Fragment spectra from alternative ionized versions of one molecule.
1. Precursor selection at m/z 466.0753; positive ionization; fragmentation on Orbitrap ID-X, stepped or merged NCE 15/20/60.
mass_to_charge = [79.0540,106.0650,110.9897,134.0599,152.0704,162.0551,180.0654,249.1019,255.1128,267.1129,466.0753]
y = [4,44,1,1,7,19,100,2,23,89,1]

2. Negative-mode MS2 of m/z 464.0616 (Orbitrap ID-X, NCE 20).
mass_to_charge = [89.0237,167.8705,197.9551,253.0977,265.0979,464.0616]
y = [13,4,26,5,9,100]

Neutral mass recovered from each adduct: 465.0680 from 466.0753 as [M+H]+, 465.0689 from 464.0616 as [M-H]-.
Formula	C23H20BrN3O3
Fragments	from the [M-H]- precursor, 265.0979 C16H13N2O2-; 253.0977 C15H13N2O2-; 197.9551 C7H5BrNO-
Smiles	O=C(NCc1ccc(NC(=O)c2cc3c([nH]c2=O)CCC3)cc1)c1ccc(Br)cc1
